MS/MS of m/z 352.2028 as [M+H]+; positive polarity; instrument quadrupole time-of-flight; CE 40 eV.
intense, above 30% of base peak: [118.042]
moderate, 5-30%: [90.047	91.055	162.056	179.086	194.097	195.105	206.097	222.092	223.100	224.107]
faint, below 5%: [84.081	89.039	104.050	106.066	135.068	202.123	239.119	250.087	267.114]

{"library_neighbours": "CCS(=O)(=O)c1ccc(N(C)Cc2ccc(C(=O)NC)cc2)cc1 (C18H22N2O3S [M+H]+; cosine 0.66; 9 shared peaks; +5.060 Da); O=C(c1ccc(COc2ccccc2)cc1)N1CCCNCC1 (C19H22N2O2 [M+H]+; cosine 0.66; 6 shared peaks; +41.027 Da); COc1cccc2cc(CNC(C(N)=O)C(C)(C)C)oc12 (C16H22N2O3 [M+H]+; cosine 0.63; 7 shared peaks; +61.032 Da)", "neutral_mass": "351.1947", "formula": "C21H25N3O2", "fragments": "224.107 C15H14NO+; 223.100 C15H13NO+; 222.092 C15H12NO+; 206.097 C15H12N+; 195.105 C14H13N+; 194.097 C14H12N+; 91.055 C7H7+; 90.047 C7H6+", "diagnostic_ions": "91.055 = benzyl/tropylium, 84.081 = tetrahydropyridinium (piperidine type)", "smiles": "NC(=O)C(NC(=O)c1ccc(CN2CCCCC2)cc1)c1ccccc1"}
